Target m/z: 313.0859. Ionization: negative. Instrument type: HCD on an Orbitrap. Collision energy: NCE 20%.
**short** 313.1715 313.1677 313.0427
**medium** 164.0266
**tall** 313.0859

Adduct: [M-H]-
Candidate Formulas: C11H20F2N2O2S2 (-0.8 ppm), C16H15ClN4O (-0.8 ppm), C12H21F2O3PS (+4.7 ppm), C17H10N6O (+5.0 ppm); 31 CHNOPSFCl formulas within 5 ppm
Formula: C16H15ClN4O
Groups: amide; benzene ring; indole; pyrazole; aryl chloride
Smiles: Cc1cc(Cl)cc2cc(C(=O)N3Cc4cnn(C)c4C3)[nH]c12
